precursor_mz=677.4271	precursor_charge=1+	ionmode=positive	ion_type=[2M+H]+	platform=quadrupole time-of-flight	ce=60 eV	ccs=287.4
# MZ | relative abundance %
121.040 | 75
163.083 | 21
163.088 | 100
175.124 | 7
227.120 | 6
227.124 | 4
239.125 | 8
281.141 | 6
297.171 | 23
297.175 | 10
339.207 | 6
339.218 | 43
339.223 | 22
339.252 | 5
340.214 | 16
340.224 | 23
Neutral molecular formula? C20H26N4O. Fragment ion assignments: 339.218 C20H27N4O+, 163.088 C9H11N2O+, 121.040 C6H5N2O+. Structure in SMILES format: Cc1cccc(N2CCN(C(=O)c3ccc(NC(C)C)nc3)CC2)c1.
